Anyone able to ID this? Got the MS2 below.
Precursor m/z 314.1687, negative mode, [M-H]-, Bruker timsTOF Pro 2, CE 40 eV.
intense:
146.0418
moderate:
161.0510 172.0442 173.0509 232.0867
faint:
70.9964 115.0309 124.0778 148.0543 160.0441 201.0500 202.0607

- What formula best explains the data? C18H22FN3O
- What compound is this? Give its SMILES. c1(NCC(=O)N(C)C2CCCCC2)ccnc2cc(F)ccc12
